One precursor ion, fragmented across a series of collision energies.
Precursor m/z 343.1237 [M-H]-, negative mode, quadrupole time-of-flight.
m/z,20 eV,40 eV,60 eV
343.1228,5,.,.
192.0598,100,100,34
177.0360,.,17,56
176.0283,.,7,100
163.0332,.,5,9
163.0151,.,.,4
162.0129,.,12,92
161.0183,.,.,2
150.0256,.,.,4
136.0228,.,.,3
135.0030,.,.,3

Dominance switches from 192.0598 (C9H10N3S-) to 176.0283 (C8H6N3S-) across the collision energy range.
Q: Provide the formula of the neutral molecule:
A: C17H20N4O2S
Q: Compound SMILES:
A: CCc1cc2c(N(C)Cc3c[nH]c(C)c(OC)c3=O)ncnc2s1
Q: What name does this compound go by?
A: 5-[({6-ethylthieno[2,3-d]pyrimidin-4-yl}(methyl)amino)methyl]-3-methoxy-2-methyl-1,4-dihydropyridin-4-one
